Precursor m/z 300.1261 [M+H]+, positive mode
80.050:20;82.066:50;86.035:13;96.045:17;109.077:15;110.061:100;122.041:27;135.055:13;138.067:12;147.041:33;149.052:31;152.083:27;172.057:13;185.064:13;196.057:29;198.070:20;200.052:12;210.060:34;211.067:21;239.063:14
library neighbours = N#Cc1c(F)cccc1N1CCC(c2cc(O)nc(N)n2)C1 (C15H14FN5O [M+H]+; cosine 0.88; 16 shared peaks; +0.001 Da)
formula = C15H14FN5O
fragments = 152.083 C7H10N3O+, 149.052 C8H6FN2+, 122.041 C7H5FN+
groups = aniline nitrogen; nitrile; benzene ring; pyrrolidine; pyrimidine; aryl fluoride
name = 2-[3-(2-amino-6-hydroxypyrimidin-4-yl)pyrrolidin-1-yl]-5-fluorobenzonitrile
smiles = c1c(O)nc(N)nc1C1CCN(c2ccc(F)cc2C#N)C1
instrument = Bruker timsTOF Pro 2
collision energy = 60 eV
ccs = 162.1
